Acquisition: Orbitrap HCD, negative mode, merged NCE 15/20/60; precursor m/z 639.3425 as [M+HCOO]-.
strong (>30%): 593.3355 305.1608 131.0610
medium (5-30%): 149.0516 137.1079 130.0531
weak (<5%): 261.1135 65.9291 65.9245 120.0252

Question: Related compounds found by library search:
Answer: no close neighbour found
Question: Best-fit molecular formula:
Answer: C31H43FN8O3
Question: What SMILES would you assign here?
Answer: NCCOCCOCCNC(=O)Cc1ccc(Nc2nc(NCc3ccc(F)cc3)nc(NCC3CCCCC3)n2)cc1
Question: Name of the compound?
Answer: AP-III-a4
